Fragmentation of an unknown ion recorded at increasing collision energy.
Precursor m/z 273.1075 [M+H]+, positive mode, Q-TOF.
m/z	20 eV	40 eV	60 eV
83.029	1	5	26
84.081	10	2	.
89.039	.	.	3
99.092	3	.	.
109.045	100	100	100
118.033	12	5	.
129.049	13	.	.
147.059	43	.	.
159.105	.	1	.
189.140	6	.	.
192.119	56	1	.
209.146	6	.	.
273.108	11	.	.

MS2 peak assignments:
147.059 C5H11N2OS+, 129.049 C5H9N2S+, 118.033 C4H8NOS+, 109.045 C7H6F+, 84.081 C5H10N+
Formula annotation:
C12H17FN2O2S
Inferred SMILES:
NC1CCCN(S(=O)(=O)Cc2ccc(F)cc2)C1
